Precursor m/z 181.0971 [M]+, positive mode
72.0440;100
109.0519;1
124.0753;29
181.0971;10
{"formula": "C9H13N2O2+", "precursor_ion": "C9H13N2O2+", "fragments": "72.0440 C3H6NO+", "class": "Pyridines and derivatives / Methylpyridines", "groups": "carbamate, pyridine", "smiles": "CN(C)C(=O)Oc1ccc[n+](C)c1", "name": "pyridostigmine", "instrument": "Orbitrap ID-X", "collision_energy": "NCE 30"}
